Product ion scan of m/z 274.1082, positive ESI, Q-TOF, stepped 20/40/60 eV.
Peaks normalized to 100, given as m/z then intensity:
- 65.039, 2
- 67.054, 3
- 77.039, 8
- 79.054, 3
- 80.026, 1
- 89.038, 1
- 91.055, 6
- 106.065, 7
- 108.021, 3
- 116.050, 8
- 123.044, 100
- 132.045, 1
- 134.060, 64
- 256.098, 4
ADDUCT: [M+H]+
FORMULA: C15H15NO4
SMILES: CCc1ccc(C(=O)N(C)c2ccccc2C(=O)O)o1
